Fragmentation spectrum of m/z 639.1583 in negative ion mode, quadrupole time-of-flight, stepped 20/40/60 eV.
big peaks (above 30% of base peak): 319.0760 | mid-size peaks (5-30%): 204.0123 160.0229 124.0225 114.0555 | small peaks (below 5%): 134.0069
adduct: [2M-H]-
neutral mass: 320.0831
formula: C15H16N2O4S
fragments: 319.0760 C15H15N2O4S-, 204.0123 C10H6NO2S-, 160.0229 C9H6NS-, 124.0225 C6H6NS-, 114.0555 C5H8NO2-
smiles: O=C(O)C1CCN(C(=O)CC2Sc3ccccc3NC2=O)C1
